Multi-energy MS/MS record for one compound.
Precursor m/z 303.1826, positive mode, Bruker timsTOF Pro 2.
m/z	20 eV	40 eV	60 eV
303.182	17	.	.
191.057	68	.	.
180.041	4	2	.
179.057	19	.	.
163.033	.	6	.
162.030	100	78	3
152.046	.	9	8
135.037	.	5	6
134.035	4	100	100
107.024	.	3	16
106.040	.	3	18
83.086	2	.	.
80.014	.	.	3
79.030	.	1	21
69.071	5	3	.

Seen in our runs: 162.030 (C7H4N3O2+) tops the low-energy scan, 134.035 (C6H4N3O+) tops the high-energy scan.
Adduct	[M+H]+
Fragments	191.057 C8H7N4O2+, 179.057 C7H7N4O2+, 162.030 C7H4N3O2+, 134.035 C6H4N3O+, 106.040 C5H4N3+
Formula	C16H22N4O2
Smiles	c12ccc(C(=O)N3CC(C(C)C)C3C(C)C)nc1[nH]c(=O)[nH]2
